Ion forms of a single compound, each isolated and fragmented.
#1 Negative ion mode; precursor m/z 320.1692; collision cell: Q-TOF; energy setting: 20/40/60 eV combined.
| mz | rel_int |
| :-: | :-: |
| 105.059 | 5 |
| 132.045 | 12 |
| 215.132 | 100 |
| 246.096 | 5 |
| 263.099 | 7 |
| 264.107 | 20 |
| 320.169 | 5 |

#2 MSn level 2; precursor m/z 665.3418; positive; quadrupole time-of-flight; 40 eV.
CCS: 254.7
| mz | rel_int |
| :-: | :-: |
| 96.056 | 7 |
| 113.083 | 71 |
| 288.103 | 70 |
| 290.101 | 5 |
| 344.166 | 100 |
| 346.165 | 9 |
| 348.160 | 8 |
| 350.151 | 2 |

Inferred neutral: 321.1765 from 320.1692 as [M-H]-, 321.1763 from 665.3418 as [2M+Na]+
Q: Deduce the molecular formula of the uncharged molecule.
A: C18H27NO2S
Q: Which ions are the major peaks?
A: from the [M-H]- precursor, 264.107 C14H18NO2S-, 263.099 C14H17NO2S-, 246.096 C14H16NOS-, 215.132 C14H17NO-, 132.045 C8H6NO-
Q: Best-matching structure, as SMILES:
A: c1cc(CS(=O)C(C)(C)C)cc(NC(=O)C2CCCCC2)c1
